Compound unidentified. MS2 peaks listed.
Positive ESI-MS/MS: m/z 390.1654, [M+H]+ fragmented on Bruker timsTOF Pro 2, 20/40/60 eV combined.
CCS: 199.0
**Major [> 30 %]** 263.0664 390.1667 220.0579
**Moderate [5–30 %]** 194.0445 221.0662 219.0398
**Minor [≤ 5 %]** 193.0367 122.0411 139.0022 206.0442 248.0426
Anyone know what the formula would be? C20H24FN3O2S
Write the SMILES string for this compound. Cc1nc(-c2ccc(F)cc2)sc1C(C)NC(=O)N1CCOC2(CCC2)C1
